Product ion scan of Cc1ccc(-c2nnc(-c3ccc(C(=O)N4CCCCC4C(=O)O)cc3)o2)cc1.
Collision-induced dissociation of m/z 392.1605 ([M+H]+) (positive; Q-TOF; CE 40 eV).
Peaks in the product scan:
**STRONG (above 30% of base peak)** 119.0501 263.0824 281.0933 305.1658
**MEDIUM (5-30%)** 91.0553 179.0865 207.0825 216.1033 235.0873 238.0872 260.0930 348.1719 349.1599 392.1613
**WEAK (below 5%)** 321.1614 364.1664
